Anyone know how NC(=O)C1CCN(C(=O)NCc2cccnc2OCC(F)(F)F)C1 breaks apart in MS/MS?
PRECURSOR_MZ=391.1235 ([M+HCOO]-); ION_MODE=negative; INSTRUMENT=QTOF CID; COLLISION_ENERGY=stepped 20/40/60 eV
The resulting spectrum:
strong (>30%): 113.072 [C5H9N2O-] 181.078 325.113 345.118 [C14H16F3N4O3-]
medium (5-30%): 110.042 139.052 147.036 171.057 [C10H7N2O-] 231.039 [C9H6F3N2O2-]
weak (<5%): 110.038 117.047
CCS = 187.7
